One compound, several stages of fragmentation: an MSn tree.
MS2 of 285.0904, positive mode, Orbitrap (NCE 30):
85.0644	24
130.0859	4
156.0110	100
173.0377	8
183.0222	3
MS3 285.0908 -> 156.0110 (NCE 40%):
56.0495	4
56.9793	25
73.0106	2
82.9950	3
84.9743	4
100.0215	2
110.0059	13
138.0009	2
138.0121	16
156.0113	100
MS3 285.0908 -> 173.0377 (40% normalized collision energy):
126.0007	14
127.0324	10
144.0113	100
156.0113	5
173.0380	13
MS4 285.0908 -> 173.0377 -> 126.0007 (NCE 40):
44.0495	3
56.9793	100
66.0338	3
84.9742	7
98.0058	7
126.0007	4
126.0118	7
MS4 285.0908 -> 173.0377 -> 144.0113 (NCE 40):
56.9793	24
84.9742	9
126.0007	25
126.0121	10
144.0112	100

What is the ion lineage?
C12H17N2O4S+ -(C6H11NO2)-> C6H6NO2S+
C12H17N2O4S+ -(C6H8O2)-> C6H9N2O2S+ -(CH5NO)-> C5H4NOS+
C12H17N2O4S+ -(C6H8O2)-> C6H9N2O2S+ -(CH3N)-> C5H6NO2S+
{"adduct": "[M+H]+", "formula": "C12H16N2O4S", "smiles": "O=C(O)c1csc(CCNC(=O)C2CCCCO2)n1"}
